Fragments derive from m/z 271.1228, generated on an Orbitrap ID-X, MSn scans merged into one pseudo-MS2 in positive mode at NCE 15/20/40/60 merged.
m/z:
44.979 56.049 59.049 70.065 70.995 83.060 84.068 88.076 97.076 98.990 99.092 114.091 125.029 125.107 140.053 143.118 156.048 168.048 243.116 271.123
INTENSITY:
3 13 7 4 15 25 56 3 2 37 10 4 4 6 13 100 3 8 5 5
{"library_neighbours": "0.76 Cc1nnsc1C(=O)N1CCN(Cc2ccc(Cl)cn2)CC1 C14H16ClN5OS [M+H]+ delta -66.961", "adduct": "[M+H]+", "neutral_mass": "270.1150", "formula": "C11H18N4O2S", "precursor_ion": "C11H19N4O2S+", "fragments": "143.118 C7H15N2O+; 84.068 C4H8N2+; 83.060 C4H7N2+", "smiles": "Cc1nnsc1C(=O)N1CCN(CC(C)O)CC1"}
